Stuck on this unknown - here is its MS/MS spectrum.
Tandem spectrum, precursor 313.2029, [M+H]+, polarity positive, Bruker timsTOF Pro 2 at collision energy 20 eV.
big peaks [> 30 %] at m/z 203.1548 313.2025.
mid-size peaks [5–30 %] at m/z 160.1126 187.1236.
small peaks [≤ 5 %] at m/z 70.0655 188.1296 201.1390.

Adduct [M+H]+ -> M = 313.2029 - 1.0073 = 312.1956 Da
Elemental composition C18H24N4O (+2.0 ppm, RDBE 9), picked from 20 formulas within 10 ppm.
Interpretation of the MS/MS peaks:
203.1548 C13H19N2+, loss of C5H6N2O
188.1296 C12H16N2+, loss of C6H9N2O
187.1236 C12H15N2+, loss of C6H10N2O
160.1126 C11H14N+, loss of C7H11N3O
Substructure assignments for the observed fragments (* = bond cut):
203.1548 *CN1CCN(c2cccc(C)c2C)CC1
188.1296 *N1CCN(c2cccc(C)c2C)CC1
187.1236 *N1CCN(c2cccc(C)c2C)CC1
Everything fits Cc1cccc(N2CCN(Cc3noc(C4CC4)n3)CC2)c1C, a C18H24N4O molecule.
